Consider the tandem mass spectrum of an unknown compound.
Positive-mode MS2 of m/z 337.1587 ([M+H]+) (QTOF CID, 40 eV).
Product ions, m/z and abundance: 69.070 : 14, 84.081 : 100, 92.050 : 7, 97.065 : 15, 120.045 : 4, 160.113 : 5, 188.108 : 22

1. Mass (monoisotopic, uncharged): 336.1508
2. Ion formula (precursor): C17H25N2O3S+
3. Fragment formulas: 188.108 C12H14NO+, 97.065 C6H9O+, 84.081 C5H10N+
4. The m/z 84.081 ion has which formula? C5H10N+
5. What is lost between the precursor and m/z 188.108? C5H11NO2S
6. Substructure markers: 84.081 = tetrahydropyridinium (piperidine type)
7. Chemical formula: C17H24N2O3S
8. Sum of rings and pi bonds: 7
9. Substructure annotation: amide; sulfonamide; benzene ring; piperidine
10. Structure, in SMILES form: O=C(Nc1cccc(S(=O)(=O)N2CCCCC2)c1)C1CCCC1
